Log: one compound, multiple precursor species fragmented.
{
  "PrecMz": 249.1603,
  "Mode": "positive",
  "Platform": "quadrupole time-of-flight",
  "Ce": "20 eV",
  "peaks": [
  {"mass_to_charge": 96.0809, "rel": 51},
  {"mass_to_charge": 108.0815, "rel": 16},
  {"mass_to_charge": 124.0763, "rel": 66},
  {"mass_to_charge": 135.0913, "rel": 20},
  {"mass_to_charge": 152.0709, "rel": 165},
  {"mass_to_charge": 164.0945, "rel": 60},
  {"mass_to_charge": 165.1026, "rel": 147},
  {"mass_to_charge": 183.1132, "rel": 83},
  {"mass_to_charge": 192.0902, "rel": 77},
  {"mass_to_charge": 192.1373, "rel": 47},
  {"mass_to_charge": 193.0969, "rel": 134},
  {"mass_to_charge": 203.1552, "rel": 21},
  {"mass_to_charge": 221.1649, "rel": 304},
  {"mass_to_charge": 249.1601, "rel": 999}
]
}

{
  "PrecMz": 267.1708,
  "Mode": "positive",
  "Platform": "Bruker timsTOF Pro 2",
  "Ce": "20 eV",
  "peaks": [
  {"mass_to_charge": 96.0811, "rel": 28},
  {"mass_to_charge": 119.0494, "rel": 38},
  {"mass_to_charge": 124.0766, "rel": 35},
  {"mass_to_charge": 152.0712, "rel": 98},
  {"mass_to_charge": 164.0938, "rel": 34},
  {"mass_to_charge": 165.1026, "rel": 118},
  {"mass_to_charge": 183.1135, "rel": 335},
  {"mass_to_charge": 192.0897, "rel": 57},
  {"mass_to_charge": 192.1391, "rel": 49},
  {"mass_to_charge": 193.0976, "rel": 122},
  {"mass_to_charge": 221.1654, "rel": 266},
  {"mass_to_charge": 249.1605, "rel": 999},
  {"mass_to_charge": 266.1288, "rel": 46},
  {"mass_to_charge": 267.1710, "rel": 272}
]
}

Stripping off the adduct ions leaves 266.1636 from 249.1603 as [M+H-H2O]+, 266.1635 from 267.1708 as [M+H]+.
{"formula": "C14H22N2O3", "fragments": "from the [M+H-H2O]+ precursor, 221.1649 C13H21N2O+; 193.0969 C10H13N2O2+; 183.1132 C9H15N2O2+; 165.1026 C9H13N2O+; 152.0709 C8H10NO2+", "smiles": "CN(C(=O)c1cc(C(C)(C)C)on1)C1CCCC1O"}
